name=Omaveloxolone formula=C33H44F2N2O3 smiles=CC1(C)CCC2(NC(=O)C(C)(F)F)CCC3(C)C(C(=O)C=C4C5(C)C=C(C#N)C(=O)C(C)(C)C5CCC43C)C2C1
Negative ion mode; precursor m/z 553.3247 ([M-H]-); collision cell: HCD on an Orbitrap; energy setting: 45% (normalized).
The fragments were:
66.034 (52), 88.020 (481, C3H3FNO-), 108.026 (999, C3H4F2NO-), 136.076 (241, C8H10NO-), 174.092 (51, C11H12NO-), 255.174 (164, C18H23O-), 364.208 (83), 414.242 (749, C28H32NO2-), 429.266 (789, C29H35NO2-), 444.290 (471, C30H38NO2-), 523.276 (375, C31H37F2N2O3-), 553.323 (91, C33H43F2N2O3-)
